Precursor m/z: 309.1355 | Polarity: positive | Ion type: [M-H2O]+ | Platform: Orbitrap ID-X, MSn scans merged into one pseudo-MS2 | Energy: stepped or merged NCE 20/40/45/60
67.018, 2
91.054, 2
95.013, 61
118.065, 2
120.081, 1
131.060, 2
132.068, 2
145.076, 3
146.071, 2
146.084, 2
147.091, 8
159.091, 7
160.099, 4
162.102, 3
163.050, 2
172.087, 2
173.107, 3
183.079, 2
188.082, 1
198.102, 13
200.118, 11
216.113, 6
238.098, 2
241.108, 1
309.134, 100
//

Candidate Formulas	C17H23F2NOS (-0.7 ppm), C14H22ClN5O2 (+1.3 ppm), C19H21NO4 (-1.4 ppm); 22 CHNOPSFCl formulas within 5 ppm
Formula	C19H21NO4
Precursor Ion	C19H19NO3+
